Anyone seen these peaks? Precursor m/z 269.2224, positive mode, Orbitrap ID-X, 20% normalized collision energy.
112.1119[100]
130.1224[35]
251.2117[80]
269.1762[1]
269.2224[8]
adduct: [M+H]+
candidate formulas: C15H28N2O2 (+0.2 ppm)
formula: C15H28N2O2
fragments: 251.2117 C15H27N2O+, 130.1224 C7H16NO+, 112.1119 C7H14N+
neutral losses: H2O (water) to 251.2117
rdbe: 3
groups: alcohol, urea
smiles: CN(CC1(O)CCCC1)C(=O)NC1CCCCCC1
